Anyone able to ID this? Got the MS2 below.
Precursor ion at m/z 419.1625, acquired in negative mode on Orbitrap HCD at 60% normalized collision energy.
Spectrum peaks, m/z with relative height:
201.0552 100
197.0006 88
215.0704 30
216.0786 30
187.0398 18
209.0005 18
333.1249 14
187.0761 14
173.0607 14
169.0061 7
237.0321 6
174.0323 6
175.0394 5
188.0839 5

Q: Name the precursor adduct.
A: [M-H]-
Q: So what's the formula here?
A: C23H29ClO5
Q: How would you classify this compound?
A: Lipids and lipid-like molecules > Prenol lipids > Terpene glycosides
Q: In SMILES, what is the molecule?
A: CC(=CCc1c(O)c(Cl)c(C)c(C=O)c1O)CCC=C(C)C1CC(=O)C(C)(C)O1
Q: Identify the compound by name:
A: Ascofuranone
